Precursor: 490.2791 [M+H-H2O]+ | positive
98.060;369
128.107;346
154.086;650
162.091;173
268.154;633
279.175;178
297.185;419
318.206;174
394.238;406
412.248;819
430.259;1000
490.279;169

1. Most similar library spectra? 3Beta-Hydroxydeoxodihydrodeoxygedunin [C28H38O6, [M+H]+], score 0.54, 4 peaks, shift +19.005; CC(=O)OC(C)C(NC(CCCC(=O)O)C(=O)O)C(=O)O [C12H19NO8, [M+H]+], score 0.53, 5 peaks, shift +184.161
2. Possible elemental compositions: C21H42FN7O2S2 (-0.3 ppm), C27H41NO8 (-1.6 ppm), C21H39F2N7O3S (+4.1 ppm), C28H37N5O4 (-4.3 ppm), C19H41F4N7S2 (+4.5 ppm); 73 CHNOPSFCl formulas within 5 ppm
3. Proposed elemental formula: C27H41NO8
4. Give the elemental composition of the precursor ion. C27H40NO7+
5. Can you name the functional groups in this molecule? ester, amide, alcohol, epoxide
6. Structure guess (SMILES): CC(=O)OC(C)C=CC(=O)NC1CC(C)C(CC=C(C)C=CC2OC(C)(O)CC3(CO3)C2O)OC1C
7. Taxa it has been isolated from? Burkholderia thailandensis
8. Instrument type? Orbitrap ID-X
9. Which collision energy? NCE 15%
